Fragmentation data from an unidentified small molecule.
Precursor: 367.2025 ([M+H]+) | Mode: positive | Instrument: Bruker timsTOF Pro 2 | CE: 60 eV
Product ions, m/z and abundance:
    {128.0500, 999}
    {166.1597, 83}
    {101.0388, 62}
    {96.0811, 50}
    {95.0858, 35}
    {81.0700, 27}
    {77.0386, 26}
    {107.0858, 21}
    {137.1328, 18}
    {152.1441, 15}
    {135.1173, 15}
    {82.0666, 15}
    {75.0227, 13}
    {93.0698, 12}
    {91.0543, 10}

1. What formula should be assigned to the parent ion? C22H27N2O3+
2. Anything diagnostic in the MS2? 77.0386 = phenyl
3. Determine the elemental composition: C22H26N2O3
4. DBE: 11
5. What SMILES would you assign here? CC1(C)CC2CC(C)(CN2C(=O)COC(=O)c2ccc3ccccc3n2)C1
